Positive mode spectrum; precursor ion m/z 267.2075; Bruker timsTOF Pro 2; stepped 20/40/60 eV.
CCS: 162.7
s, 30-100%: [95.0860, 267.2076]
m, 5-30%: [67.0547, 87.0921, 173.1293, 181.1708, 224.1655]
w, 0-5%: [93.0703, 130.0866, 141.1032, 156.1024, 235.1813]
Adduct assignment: [M+H]+
Formula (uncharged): C15H26N2O2
Deduce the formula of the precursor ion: C15H27N2O2+
Fragment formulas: 173.1293 C8H17N2O2+; 95.0860 C7H11+; 87.0921 C4H11N2+
Ring/double-bond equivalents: 4
Can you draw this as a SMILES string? COCCC(=O)N1CCN(C2CC3CCC2C3)CC1
